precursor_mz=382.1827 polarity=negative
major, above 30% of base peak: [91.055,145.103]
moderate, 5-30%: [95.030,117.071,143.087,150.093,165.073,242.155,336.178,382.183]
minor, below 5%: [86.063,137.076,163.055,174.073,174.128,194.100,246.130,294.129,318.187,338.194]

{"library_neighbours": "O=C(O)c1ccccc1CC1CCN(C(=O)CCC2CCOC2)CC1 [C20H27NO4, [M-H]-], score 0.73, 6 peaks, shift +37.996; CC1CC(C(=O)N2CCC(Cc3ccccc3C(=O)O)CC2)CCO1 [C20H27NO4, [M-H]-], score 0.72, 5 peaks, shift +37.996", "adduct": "[M-H]-", "formula": "C23H26FNO3", "precursor_ion": "C23H25FNO3-", "smiles": "CC(C)(C(=O)N1CCC(Cc2ccccc2C(=O)O)CC1)c1ccc(F)cc1", "instrument": "Bruker timsTOF Pro 2", "collision_energy": "40 eV", "ccs": "195.7"}
